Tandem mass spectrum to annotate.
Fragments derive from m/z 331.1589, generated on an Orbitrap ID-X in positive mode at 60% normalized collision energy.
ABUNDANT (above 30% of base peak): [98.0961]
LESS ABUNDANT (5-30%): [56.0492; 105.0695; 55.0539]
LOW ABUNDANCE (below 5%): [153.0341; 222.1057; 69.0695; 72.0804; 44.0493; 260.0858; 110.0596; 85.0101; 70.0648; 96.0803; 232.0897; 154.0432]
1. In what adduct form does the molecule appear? [M+H]+
2. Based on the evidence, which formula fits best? C17H22N4OS
3. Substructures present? tertiary amine, thioether, benzene ring, pyrrolidine
4. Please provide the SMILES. C1CCN(CCSc2nc(=O)c(Cc3ccccc3C)n[nH]2)C1
